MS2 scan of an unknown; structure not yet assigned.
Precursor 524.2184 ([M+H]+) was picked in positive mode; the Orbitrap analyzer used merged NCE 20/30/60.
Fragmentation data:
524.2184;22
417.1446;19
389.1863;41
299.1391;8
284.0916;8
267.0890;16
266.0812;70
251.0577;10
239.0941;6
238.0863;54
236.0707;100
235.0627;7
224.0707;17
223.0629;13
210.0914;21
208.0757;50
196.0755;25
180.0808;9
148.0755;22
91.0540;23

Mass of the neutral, [M+H]+ basis: 524.2184 - 1.0073 = 523.2111 Da
168 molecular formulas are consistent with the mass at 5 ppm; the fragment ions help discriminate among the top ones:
C23H31ClFN7O4 +0.2 ppm, 100%
C24H29N9O3S -0.5 ppm, 98%
C22H31FN7O5P +0.6 ppm, 100%
C24H35ClN5O4P -0.8 ppm, 92%
C31H29N3O5 +0.8 ppm, 100%
Equal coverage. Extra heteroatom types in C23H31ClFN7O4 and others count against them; C31H29N3O5 stands (+0.8 ppm, RDBE 19).
Here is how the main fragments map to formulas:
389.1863 C24H25N2O3+, loss of C7H5NO2
266.0812 C16H12NO3+, loss of C15H18N2O2
238.0863 C15H12NO2+, loss of C16H18N2O3
236.0707 C15H10NO2+, loss of C16H20N2O3
208.0757 C14H10NO+, loss of C17H20N2O4
The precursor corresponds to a C31H29N3O5 species with structure c1cc(OCc2cc(C3Nc4cccc(O)c4C(=O)N3Cc3ccccc3)ccc2OC)ccc1NC(C)=O.
Class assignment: Benzodiazines
